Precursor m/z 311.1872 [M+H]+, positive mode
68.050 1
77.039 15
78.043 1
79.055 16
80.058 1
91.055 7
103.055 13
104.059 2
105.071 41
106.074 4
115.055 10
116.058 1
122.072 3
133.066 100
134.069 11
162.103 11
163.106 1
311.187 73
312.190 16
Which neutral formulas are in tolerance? C18H22N4O (+1.8 ppm), C11H19FN10 (+6.8 ppm), C15H28F2O2S (+6.8 ppm); 24 CHNOPSFCl formulas within 10 ppm. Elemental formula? C18H22N4O. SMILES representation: c1(CNC(=O)c2ccccc2CC)nnc(C2CC2)n1C1CC1. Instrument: Bruker timsTOF Pro 2. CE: stepped 20/40/60 eV. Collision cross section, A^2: 179.1.
